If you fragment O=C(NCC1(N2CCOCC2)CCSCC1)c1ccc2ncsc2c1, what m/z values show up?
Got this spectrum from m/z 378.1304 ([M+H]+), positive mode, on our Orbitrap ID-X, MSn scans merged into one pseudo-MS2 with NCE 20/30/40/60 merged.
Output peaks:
63.0228 27
64.0181 3
70.0648 3
79.0540 16
85.0105 3
88.0754 27
90.0337 29
95.0491 2
106.9949 22
113.0417 24
132.9980 3
134.0058 72
152.0163 8
162.0007 100
162.0118 26
291.0620 58
378.1299 67
